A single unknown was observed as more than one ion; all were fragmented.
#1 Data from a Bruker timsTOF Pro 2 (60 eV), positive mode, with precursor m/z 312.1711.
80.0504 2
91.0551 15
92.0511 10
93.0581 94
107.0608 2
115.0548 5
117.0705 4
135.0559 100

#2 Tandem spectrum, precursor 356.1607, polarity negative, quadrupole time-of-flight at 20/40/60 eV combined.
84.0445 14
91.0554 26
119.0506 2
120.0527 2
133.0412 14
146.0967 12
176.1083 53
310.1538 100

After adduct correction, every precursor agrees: 311.1638 from 312.1711 as [M+H]+, 311.1625 from 356.1607 as [M+HCOO]-.
1. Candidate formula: C18H21N3O2
2. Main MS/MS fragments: from the [M+HCOO]- precursor, 310.1538 C18H20N3O2-; 176.1083 C11H14NO-; 133.0412 C7H5N2O-; 91.0554 C7H7-; 84.0445 C4H6NO-
3. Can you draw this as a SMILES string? O=C(NCc1cccnc1)N1CCOC(Cc2ccccc2)C1
